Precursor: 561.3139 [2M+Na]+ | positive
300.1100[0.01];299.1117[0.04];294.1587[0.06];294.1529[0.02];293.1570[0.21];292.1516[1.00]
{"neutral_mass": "269.1627", "formula": "C14H23NO4", "precursor_ion": "C28H46N2NaO8+", "instrument": "Bruker timsTOF Pro 2", "collision_energy": "20 eV", "ccs": "224.8"}
